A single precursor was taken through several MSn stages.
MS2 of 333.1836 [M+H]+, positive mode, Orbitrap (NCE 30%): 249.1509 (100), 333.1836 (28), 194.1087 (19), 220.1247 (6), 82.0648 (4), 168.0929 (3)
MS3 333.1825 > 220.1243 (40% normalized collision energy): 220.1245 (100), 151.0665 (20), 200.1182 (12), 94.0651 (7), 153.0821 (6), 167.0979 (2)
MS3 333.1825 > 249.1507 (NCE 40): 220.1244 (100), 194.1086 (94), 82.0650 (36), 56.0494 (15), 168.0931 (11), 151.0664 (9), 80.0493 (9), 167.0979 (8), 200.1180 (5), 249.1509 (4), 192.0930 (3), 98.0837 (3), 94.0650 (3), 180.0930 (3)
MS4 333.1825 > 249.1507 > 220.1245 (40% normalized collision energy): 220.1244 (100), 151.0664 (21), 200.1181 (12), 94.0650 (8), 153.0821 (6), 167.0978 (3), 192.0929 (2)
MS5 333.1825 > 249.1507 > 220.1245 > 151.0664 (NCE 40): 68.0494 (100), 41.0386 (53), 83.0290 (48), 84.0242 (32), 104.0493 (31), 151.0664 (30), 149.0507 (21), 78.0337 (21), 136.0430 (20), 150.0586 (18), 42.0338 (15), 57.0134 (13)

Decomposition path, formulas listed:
C16H22FN6O+ -(C4H7N3O)-> C12H15FN3+
C16H22FN6O+ -(C3H4N2O)-> C13H18FN4+ -(CH3N)-> C12H15FN3+ -(C4H7N)-> C8H8FN2+
Provide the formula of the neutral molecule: C16H21FN6O. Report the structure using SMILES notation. Cc1nnc(CN2CCN(c3nc(C4CC4)nc(C)c3F)CC2)o1. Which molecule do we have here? 2-cyclopropyl-5-fluoro-4-methyl-6-{4-[(5-methyl-1,3,4-oxadiazol-2-yl)methyl]piperazin-1-yl}pyrimidine.
